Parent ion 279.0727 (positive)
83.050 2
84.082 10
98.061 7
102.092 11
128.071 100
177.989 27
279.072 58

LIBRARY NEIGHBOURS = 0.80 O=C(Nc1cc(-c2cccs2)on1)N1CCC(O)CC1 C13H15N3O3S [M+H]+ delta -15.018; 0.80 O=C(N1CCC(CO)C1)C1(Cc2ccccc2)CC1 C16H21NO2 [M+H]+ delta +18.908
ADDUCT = [M+H]+
NEUTRAL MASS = 278.0649
FORMULA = C9H12F2N4O2S
PRECURSOR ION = C9H13F2N4O2S+
SMILES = CCC1(O)CN(C(=O)Nc2nnc(C(F)F)s2)C1
NAME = N-[5-(difluoromethyl)-1,3,4-thiadiazol-2-yl]-3-ethyl-3-hydroxyazetidine-1-carboxamide
INSTRUMENT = Bruker timsTOF Pro 2
COLLISION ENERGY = 20 eV
CCS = 161.3
